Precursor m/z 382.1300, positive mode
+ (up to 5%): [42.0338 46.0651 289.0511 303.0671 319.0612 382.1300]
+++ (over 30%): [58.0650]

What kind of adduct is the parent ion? [M]+. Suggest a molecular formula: C21H20NO6+. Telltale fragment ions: 58.0650 = dimethyliminium. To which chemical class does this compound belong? Phthalide isoquinolines. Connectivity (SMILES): C[N+]1(C)CCc2cc3c(cc2C1C1OC(=O)c2c1ccc1c2OCO1)OCO3. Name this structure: l-Bicuculline (methobromide). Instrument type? Orbitrap ID-X. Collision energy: NCE 30%.
